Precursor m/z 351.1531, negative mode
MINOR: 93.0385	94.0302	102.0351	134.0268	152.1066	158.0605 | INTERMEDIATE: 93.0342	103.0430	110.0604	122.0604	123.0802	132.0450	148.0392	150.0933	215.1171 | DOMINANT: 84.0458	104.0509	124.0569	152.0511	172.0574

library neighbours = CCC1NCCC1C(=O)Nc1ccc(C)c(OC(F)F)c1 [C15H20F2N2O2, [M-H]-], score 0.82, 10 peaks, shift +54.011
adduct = [M-H]-
formula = C18H22F2N2O3
smiles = Cc1ccc(NC(=O)C2CCN(C(=O)C3CC3)CC2)cc1OC(F)F
name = 1-cyclopropanecarbonyl-N-[3-(difluoromethoxy)-4-methylphenyl]piperidine-4-carboxamide
instrument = Bruker timsTOF Pro 2
collision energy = 60 eV
ccs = 190.6
